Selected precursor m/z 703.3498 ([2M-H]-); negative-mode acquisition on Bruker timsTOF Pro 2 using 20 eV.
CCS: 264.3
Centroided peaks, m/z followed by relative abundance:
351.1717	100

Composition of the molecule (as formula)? C21H24N2O3
Precursor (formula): C42H47N4O6-
